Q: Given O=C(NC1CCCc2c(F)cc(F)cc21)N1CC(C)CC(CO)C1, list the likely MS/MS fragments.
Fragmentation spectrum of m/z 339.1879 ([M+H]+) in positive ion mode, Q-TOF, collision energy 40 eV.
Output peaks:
S above 30% of base peak: [167.0675 [C10H9F2+] 130.1234 [C7H16NO+] 112.1129 [C7H14N+]]
M 5-30%: [156.1028 [C8H14NO2+] 127.0364 [C7H5F2+] 95.0865 [C7H11+]]
W below 5%: [173.1293 [C8H17N2O2+] 155.1188 [C8H15N2O+] 147.0610 [C10H8F+]]
Collision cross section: 178.9
